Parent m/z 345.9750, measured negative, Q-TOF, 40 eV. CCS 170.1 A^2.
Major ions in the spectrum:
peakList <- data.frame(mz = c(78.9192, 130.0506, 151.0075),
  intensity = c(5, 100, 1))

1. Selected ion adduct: [M-H]-
2. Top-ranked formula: C12H14BrNO4S
3. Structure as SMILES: O=C(O)C1CN(C(=O)CCc2cc(Br)cs2)CCO1
